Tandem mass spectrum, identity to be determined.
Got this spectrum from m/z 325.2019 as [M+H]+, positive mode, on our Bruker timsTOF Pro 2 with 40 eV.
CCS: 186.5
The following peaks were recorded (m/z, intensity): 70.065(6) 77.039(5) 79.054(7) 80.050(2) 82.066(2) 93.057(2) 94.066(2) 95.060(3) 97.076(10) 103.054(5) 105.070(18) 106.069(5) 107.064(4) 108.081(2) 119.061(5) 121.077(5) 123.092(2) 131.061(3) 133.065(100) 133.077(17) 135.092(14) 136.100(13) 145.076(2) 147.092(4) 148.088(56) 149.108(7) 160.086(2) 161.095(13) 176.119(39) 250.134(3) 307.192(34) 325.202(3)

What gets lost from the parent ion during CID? H2O (water) to 307.192
Elemental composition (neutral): C19H24N4O
Hydrogen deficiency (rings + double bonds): 10
Translate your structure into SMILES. CCc1ccc(C(=O)Nc2ccc(N3CCN(C)CC3)cn2)cc1
Identify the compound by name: 4-ethyl-N-[5-(4-methylpiperazin-1-yl)pyridin-2-yl]benzamide
